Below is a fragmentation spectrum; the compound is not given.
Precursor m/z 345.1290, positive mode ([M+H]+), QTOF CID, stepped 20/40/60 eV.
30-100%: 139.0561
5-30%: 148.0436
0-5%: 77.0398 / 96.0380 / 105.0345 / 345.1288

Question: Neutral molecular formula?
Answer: C15H21FN2O4S
Question: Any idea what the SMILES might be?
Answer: COc1ccc(CN(C)C(=O)CN2CCS(=O)(=O)CC2)cc1F
Question: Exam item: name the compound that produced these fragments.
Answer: 2-(1,1-dioxo-1lambda6-thiomorpholin-4-yl)-N-[(3-fluoro-4-methoxyphenyl)methyl]-N-methylacetamide
